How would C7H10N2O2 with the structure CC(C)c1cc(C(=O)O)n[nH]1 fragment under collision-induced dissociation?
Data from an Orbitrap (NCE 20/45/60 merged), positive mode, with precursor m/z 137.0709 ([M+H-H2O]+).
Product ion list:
137.0708	100	C7H9N2O+
94.0522	91	C5H6N2+
67.0413	66
67.0287	30	C3H3N2+
66.0209	20	C3H2N2+
55.0540	27
54.0335	15
53.0383	20
53.0020	21
41.0384	20	C3H5+
41.0258	30
